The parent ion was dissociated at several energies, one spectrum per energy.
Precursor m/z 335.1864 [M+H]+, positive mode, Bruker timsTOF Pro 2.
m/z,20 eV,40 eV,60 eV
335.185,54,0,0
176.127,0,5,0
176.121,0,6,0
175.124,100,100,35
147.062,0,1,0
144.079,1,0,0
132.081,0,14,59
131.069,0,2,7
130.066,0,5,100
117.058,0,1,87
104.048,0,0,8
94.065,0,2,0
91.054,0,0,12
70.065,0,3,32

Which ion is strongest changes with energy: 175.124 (C11H15N2+) at the low end, 130.066 (C9H8N+) at the high end.
Q: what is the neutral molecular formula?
C20H22N4O
Molecular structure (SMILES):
C1CN(Cc2nc3ccccc3c(=O)n2C)CCC1c1ccncc1
